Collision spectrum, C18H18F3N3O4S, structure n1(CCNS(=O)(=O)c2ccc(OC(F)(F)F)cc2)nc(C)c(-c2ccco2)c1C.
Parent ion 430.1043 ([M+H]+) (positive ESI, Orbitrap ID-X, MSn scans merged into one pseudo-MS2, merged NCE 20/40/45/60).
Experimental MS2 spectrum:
- major (>30%): 75.023, 133.076, 145.076, 162.079, 163.086, 175.087, 430.104
- moderate (5-30%): 189.027
